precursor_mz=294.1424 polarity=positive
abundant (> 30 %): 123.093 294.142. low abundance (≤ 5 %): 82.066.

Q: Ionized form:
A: [M+H]+
Q: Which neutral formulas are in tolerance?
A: C7H19ClF3N7 (+3.0 ppm), C9H19F4N3O3 (-3.9 ppm), C15H17F2N3O (+3.9 ppm), C12H24ClN3OS (+7.7 ppm), C10H17F6N3 (+8.4 ppm); 21 CHNOPSFCl formulas within 10 ppm
Q: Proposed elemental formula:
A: C15H17F2N3O
Q: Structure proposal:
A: Cn1nc(C)c(CCC(=O)Nc2ccc(F)c(F)c2)c1C
Q: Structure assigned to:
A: N-(3,4-difluorophenyl)-3-(1,3,5-trimethyl-1H-pyrazol-4-yl)propanamide
Q: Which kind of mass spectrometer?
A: Bruker timsTOF Pro 2
Q: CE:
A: 20/40/60 eV combined
Q: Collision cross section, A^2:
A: 171.2
